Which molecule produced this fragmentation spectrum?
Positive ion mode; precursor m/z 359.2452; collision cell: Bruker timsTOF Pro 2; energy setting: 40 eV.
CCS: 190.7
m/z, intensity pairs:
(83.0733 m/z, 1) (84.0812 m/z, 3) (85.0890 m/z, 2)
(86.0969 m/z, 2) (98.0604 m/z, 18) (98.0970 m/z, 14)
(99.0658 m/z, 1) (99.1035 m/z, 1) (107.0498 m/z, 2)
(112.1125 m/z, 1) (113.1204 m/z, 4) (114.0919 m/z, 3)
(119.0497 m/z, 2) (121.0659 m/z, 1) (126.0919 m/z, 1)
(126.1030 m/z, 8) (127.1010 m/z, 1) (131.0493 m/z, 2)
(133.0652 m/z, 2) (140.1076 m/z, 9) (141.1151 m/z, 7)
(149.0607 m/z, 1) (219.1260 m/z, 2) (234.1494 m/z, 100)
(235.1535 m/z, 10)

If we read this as [M+H]+, the neutral should be 359.2452 - 1.0073 = 358.2379 Da.
Within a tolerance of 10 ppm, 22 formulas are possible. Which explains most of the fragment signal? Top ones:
C13H30N10S +1.0 ppm, 98%
C20H30N4O2 +2.9 ppm, 100%
C13H27FN10O +7.2 ppm, 98%
NOTE: C20H30N4O2 and C13H30N10S tie on coverage -> reporting C20H30N4O2 (+2.9 ppm, RDBE 8)
Main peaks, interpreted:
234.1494 C14H20NO2+, loss of C6H11N3
140.1076 C8H14NO+, loss of C12H17N3O
126.1030 C6H12N3+, loss of C14H19NO2
113.1204 C7H15N+, loss of C13H16N3O2
98.0970 C6H12N+, loss of C14H19N3O2
98.0604 C5H8NO+, loss of C15H23N3O
84.0812 C5H10N+, loss of C15H21N3O2
Observed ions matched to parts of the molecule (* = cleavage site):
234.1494 *CN1CC(COc2ccccc2)OC(C)(C)C1
140.1076 *CC1CN(C*)CC(C)(C)O1
126.1030 *c1nnc(C(C)C)n1C
The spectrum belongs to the C20H30N4O2 compound CC(C)c1nnc(CN2CC(COc3ccccc3)OC(C)(C)C2)n1C.
